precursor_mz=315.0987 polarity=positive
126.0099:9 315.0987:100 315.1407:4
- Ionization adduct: [M+Na]+
- Enter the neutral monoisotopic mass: 292.1093
- Give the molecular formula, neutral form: C11H20N2O5S
- Structure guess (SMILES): CCS(=O)(=O)N1CCN(C(=O)C2COCCO2)CC1
- Which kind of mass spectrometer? Orbitrap ID-X
- Energy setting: 20% (normalized)
